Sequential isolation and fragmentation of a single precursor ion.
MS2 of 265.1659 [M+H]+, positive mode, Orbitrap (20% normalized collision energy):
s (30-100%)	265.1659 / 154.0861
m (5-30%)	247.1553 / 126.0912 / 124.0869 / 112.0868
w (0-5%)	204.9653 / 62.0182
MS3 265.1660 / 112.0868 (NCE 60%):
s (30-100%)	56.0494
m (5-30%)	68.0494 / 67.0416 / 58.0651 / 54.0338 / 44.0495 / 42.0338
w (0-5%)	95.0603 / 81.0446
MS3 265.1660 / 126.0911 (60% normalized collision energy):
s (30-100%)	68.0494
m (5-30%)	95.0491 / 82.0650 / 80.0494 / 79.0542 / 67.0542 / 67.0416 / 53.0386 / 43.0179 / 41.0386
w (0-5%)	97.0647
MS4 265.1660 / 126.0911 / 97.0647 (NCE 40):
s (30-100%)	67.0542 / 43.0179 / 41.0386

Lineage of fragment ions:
C13H21N4O2+, minus C8H11NO2 gives C5H10N3+
C13H21N4O2+, minus C6H9N3O gives C7H12NO+, minus CH3N gives C6H9O+
FORMULA: C13H20N4O2
SMILES: Cc1c(NC(=O)C23CNCC2CCOC3)cnn1C
